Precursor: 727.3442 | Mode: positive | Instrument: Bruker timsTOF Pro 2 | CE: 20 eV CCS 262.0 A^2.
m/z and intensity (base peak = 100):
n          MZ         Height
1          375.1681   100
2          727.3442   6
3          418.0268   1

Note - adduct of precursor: [2M+Na]+. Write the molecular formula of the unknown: C21H24N2O3. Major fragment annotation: 375.1681 C21H24N2NaO3+.
